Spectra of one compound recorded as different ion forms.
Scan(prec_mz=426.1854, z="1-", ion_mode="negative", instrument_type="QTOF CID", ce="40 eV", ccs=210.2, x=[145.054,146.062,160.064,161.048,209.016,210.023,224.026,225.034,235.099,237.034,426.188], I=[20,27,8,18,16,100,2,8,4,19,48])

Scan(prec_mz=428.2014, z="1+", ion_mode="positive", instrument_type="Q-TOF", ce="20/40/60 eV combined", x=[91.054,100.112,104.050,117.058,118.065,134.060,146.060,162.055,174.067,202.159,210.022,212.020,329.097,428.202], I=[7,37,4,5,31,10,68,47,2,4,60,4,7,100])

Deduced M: 427.1927 from 426.1854 as [M-H]-; 427.1941 from 428.2014 as [M+H]+.
Formula: C23H29N3O3S
Fragments: from the [M-H]- precursor, 237.034 C10H9N2O3S-; 225.034 C9H9N2O3S-; 210.023 C9H8NO3S-; 146.062 C9H8NO-; 145.054 C9H7NO-
Smiles: CC1CCN(C(CNS(=O)(=O)c2ccc3c(c2)CCC(=O)N3)c2ccccc2)CC1
